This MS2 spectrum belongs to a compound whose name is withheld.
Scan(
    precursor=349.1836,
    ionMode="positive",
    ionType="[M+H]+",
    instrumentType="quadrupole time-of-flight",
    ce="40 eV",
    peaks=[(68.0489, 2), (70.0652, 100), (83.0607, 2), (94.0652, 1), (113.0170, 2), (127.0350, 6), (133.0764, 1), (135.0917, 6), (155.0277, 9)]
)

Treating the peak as [M+H]+ leaves a neutral of 349.1836 - 1.0073 = 348.1763 Da.
formula_candidates=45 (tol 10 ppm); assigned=C18H22F2N4O; error=+0.4 ppm; rdbe=9
What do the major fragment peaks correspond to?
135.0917 C8H11N2+, loss of C10H12F2N2O
127.0350 C7H5F2+, loss of C11H18N4O
70.0652 C4H8N+, loss of C14H15F2N3O; pyrrolinium (proline/pyrrolidine immonium)
Fragment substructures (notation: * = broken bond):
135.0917 *CCCC(*)c1cnn(C)c1
127.0350 *C(*)c1ccc(F)cc1F
70.0652 *C1CCCN1*
Top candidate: N-[2-(2,4-difluorophenyl)propyl]-2-(1-methyl-1H-pyrazol-4-yl)pyrrolidine-1-carboxamide, C18H22F2N4O, SMILES Fc1ccc(C(C)CNC(=O)N2CCCC2c2cnn(C)c2)c(F)c1
Can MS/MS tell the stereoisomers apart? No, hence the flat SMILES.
